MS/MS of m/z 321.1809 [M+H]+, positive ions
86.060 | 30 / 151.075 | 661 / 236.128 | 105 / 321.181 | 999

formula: C17H24N2O4
fragments: 236.128 C13H18NO3+, 151.075 C9H11O2+, 86.060 C4H8NO+
smiles: C1(C(=O)NC2CC2)CN(Cc2cc(OC)cc(OC)c2)CCO1
name: N-cyclopropyl-4-[(3,5-dimethoxyphenyl)methyl]morpholine-2-carboxamide
instrument: Orbitrap ID-X
collision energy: NCE 20
